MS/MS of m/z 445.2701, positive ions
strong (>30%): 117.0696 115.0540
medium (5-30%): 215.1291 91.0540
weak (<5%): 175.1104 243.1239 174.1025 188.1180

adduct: [M+H]+
neutral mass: 444.2638
candidate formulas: C18H42ClN4O4P (-0.9 ppm), C15H34F2N8O5 (+1.8 ppm), C26H32N6O (-2.1 ppm); 45 CHNOPSFCl formulas within 5 ppm
formula: C26H32N6O
rdbe: 14
groups: amide; tertiary amine; benzene ring; piperazine; pyrazole; pyrimidine
smiles: Cc1cc(C)nc(-n2nc(C)c(CC(=O)N3CCN(CC=Cc4ccccc4)CC3)c2C)n1
instrument: Orbitrap ID-X
collision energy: 60% (normalized)
